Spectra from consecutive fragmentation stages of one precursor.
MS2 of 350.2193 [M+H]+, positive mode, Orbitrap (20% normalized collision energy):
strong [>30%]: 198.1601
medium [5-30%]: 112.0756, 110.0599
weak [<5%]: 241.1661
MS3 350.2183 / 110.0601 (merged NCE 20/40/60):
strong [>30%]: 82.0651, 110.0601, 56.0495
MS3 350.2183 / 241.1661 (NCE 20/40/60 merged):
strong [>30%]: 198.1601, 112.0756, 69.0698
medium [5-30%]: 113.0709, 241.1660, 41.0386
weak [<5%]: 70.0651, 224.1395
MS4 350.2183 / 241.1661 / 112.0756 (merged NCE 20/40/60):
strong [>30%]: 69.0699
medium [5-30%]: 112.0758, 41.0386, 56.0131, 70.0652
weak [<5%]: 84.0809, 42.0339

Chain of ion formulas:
C17H28N5O3+, minus C11H20N4O2 gives C6H8NO+
C17H28N5O3+, minus C6H7NO gives C11H21N4O2+, minus C5H11N3O gives C6H10NO+
Q: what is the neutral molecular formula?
C17H27N5O3
Candidate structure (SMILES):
c1(CC)ncc(CNC(=O)N2CCN(C(=O)N3CCCCC3)CC2)o1
